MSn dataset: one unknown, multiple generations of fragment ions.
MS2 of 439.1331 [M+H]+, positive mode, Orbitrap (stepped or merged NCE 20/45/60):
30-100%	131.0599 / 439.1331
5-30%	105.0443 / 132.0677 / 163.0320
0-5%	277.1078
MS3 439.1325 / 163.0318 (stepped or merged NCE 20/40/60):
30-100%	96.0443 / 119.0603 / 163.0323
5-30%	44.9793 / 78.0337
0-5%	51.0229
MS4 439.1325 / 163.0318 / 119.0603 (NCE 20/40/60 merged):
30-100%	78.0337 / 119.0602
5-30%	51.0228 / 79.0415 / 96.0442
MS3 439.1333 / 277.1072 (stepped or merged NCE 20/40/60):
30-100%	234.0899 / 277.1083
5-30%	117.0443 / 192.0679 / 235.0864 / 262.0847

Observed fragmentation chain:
C24H19N6OS+, minus C16H12N4O gives C8H7N2S+, minus CS gives C7H7N2+
C24H19N6OS+, minus C8H6N2S gives C16H13N4O+
Formula	C24H18N6OS
Name	3-[({IMIDAZO[1,2-A]PYRIDIN-2-YL}METHYL)SULFANYL]-5-(4-METHOXYPHENYL)-[1,2,4]TRIAZOLO[4,3-C]QUINAZOLINE
Smiles	c1(OC)ccc(-c2nc3ccccc3c3nnc(SCc4cn5ccccc5n4)n23)cc1
